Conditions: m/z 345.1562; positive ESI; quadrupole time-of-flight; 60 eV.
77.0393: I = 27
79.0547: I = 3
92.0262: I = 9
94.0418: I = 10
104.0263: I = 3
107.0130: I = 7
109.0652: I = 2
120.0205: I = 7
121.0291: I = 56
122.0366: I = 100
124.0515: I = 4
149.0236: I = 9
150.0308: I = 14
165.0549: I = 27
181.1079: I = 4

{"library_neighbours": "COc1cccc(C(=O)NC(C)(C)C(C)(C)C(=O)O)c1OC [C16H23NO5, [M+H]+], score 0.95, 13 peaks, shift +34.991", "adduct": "[M+H]+", "neutral_mass": "344.1485", "formula": "C17H20N4O4", "diagnostic_ions": "77.0393 = phenyl", "groups": "amide, methoxy, benzene ring, piperazine, pyrimidine", "smiles": "COc1cccc(C(=O)N2CCN(c3cc(O)ncn3)CC2)c1OC"}
